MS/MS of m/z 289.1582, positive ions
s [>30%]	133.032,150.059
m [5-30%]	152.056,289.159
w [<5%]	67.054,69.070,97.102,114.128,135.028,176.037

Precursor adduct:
[M+H]+
Which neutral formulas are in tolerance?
C13H24N2O3S (+0.6 ppm), C14H17FN6 (+3.6 ppm), C14H25O4P (+6.5 ppm), C13H21FN2O4 (+8.3 ppm), C11H23F3N2OS (+9.0 ppm); 20 CHNOPSFCl formulas within 10 ppm
Based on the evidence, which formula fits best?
C13H24N2O3S
Identify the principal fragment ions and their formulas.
150.059 C5H12NO2S+, 133.032 C5H9O2S+, 97.102 C7H13+
Neutral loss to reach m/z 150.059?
C8H13NO
Give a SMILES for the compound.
CC1(CNC(=O)NCC2CCS(=O)(=O)C2)CCCC1
Instrument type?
Bruker timsTOF Pro 2
Which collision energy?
20/40/60 eV combined
Collision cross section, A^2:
171.7
